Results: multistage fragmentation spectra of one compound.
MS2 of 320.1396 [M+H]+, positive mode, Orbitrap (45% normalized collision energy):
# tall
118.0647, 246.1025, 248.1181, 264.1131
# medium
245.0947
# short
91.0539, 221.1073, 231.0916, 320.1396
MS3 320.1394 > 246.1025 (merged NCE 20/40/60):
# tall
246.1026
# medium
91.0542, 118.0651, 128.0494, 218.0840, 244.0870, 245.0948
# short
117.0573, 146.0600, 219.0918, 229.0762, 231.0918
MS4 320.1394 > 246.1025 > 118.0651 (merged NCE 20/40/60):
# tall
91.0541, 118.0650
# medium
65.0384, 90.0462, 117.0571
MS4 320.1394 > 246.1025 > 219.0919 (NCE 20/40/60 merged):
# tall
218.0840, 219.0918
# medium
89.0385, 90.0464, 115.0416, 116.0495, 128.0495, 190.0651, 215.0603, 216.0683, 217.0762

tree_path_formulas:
C19H18N3O2+ -(C3H6O2)-> C16H12N3+ -(C8H4N2)-> C8H8N+
C19H18N3O2+ -(C3H6O2)-> C16H12N3+ -(CHN)-> C15H11N2+
formula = C19H17N3O2
smiles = CCOC(=O)c1nc(N2CCc3ccccc32)c2ccccc2n1
